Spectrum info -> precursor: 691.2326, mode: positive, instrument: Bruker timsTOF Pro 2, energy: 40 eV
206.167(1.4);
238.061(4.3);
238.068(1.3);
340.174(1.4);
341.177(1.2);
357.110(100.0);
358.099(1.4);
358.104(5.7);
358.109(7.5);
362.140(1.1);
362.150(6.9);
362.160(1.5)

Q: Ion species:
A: [2M+Na]+
Q: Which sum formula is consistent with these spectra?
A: C14H18N6O2S
Q: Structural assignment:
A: CC(C)C(NS(=O)(=O)c1cnn(C)c1)c1nnc2ccccn12
